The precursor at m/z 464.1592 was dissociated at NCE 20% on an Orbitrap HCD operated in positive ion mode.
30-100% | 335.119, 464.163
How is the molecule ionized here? [M+H]+. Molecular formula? C20H25N5O6S. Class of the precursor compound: Carboxylic acids and derivatives / Amino acids, peptides, and analogues. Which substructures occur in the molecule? carboxylic acid; amide; thiophene; pyrimidine. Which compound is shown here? Pelitrexol. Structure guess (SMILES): Cc1cc(C(=O)NC(CCC(=O)O)C(=O)O)sc1CCC1CNc2[nH]c(N)nc(=O)c2C1.
